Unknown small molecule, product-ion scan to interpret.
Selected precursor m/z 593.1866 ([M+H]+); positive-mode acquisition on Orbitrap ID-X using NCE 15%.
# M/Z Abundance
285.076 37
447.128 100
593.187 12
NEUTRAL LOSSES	C6H10O4 (an anhydro-deoxyhexose) to 447.128
FORMULA	C28H32O14
CLASS	Flavonoids
NAME	Linarin
SMILES	COc1ccc(-c2cc(=O)c3c(O)cc(OC4OC(COC5OC(C)C(O)C(O)C5O)C(O)C(O)C4O)cc3o2)cc1
REPORTED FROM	Buddleja officinalis, Cirsium japonicum, among others
